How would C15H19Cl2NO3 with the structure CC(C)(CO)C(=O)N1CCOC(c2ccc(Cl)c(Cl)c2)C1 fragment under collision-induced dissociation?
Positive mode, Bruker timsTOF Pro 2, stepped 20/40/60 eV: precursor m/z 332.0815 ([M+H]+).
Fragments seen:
73.065 (108, C4H9O+), 117.057 (21), 137.016 (30, C8H6Cl+), 153.034 (39), 158.977 (53, C7H5Cl2+), 162.024 (23, C10H7Cl+), 164.027 (65, C9H7ClN+), 172.992 (28, C8H7Cl2+), 178.042 (21, C10H9ClN+), 179.050 (34), 186.996 (47), 188.003 (36, C8H8Cl2N+), 214.019 (86, C10H10Cl2N+), 232.030 (947, C10H12Cl2NO+), 314.071 (55, C15H18Cl2NO2+), 332.082 (999, C15H20Cl2NO3+)
